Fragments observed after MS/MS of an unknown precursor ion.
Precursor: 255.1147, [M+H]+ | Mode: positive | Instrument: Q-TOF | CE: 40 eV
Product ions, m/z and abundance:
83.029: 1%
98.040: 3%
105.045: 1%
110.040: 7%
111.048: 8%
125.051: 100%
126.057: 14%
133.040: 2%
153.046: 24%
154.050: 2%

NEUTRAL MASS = 254.1067
PRECURSOR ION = C12H16FN2O3+
FRAGMENTS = 153.046 C7H6FN2O+, 125.051 C6H6FN2+, 111.048 C6H6FN+
FORMULA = C12H15FN2O3
RDBE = 6
GROUPS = amide; methoxy; carbamate; benzene ring; aryl fluoride
NAME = methyl N-[2-fluoro-4-(2-methylpropanamido)phenyl]carbamate
SMILES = COC(=O)Nc1ccc(NC(=O)C(C)C)cc1F
